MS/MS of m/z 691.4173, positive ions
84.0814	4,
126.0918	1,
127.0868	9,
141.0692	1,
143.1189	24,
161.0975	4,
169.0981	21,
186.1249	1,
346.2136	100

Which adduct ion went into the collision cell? [2M+H]+
What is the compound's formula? C19H27N3O3
For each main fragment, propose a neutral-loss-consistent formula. 346.2136 C19H28N3O3+, 169.0981 C8H13N2O2+, 143.1189 C7H15N2O+
Which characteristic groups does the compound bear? amide, methoxy, urea, benzene ring, piperidine
Deduced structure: COc1cccc(C2CC(NC(=O)N3CCC(NC(C)=O)CC3)C2)c1
Instrument: Bruker timsTOF Pro 2
Which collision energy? stepped 20/40/60 eV
CCS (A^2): 266.2
